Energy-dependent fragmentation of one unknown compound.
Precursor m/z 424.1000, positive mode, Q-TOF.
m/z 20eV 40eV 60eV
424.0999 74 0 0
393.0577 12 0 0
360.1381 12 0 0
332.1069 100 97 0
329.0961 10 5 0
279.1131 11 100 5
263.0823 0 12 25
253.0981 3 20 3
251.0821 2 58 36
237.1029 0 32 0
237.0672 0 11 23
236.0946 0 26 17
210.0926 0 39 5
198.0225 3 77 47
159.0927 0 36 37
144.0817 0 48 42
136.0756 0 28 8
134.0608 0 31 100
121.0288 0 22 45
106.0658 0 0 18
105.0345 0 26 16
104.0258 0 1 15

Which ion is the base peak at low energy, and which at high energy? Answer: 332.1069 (C16H18N3O3S+) and 134.0608 (C8H8NO+), respectively.
Adduct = [M+H]+
Formula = C18H21N3O5S2
Smiles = CNS(=O)(=O)c1ccc(C(=O)Nc2ccc(C)c(N3CCCS3(=O)=O)c2)cc1
Name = N-[3-(1,1-dioxo-1lambda6,2-thiazolidin-2-yl)-4-methylphenyl]-4-(methylsulfamoyl)benzamide
